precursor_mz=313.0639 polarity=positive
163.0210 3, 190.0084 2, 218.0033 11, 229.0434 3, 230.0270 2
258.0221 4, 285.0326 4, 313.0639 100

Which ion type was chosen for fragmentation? [M+H]+
Molecular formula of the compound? C16H12N2O3S
What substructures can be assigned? nitrile; benzene ring; thiazole
Compound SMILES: CCOc1ccc2cc(-c3csc(CC#N)n3)c(=O)oc2c1
Instrument: Orbitrap ID-X
CE: merged NCE 20/60
